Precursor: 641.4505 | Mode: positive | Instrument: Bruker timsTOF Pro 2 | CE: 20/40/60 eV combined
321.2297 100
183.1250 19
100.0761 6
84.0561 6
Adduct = [2M+H]+
Neutral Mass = 320.2212
Formula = C17H28N4O2
Smiles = COC1CC(c2nncn2C)N(C(=O)C2CCC(C)(C)CC2)C1
Name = 3-[(2S,4R)-1-(4,4-dimethylcyclohexanecarbonyl)-4-methoxypyrrolidin-2-yl]-4-methyl-4H-1,2,4-triazole
